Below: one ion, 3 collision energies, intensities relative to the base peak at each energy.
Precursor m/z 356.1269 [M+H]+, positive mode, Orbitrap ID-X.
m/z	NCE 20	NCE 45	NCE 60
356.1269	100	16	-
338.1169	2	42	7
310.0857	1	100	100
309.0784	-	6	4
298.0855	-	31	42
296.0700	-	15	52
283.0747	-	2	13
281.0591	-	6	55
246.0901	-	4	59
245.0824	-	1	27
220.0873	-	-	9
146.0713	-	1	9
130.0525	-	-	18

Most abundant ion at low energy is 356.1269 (C18H19ClN5O+); at high energy it is 310.0857 (C16H13ClN5+).
For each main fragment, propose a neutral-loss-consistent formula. 338.1169 C18H17ClN5+, 310.0857 C16H13ClN5+, 298.0855 C15H13ClN5+, 296.0700 C15H11ClN5+, 283.0747 C15H12ClN4+, 281.0591 C15H10ClN4+, 245.0824 C15H9N4+
Formula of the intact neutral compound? C18H18ClN5O
So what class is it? Aniline and substituted anilines
Which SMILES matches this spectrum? OCCCNc1cc(-c2ccnc(Nc3cccc(Cl)c3)n2)ccn1
